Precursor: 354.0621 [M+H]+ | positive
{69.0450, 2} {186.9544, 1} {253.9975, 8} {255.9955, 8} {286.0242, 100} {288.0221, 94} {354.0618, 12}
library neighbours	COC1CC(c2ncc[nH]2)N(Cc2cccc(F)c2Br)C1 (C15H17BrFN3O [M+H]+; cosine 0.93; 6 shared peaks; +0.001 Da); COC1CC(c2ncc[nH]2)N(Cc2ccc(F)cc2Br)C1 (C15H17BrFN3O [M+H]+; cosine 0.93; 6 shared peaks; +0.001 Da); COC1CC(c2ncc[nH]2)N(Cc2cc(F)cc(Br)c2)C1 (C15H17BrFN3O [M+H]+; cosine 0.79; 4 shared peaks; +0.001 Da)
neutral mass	353.0539
formula	C15H17BrFN3O
groups	methoxy, tertiary amine, benzene ring, pyrrolidine, imidazole, aryl fluoride, aryl bromide
smiles	COC1CC(c2ncc[nH]2)N(Cc2c(F)cccc2Br)C1
instrument	Bruker timsTOF Pro 2
collision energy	20 eV
ccs	163.1
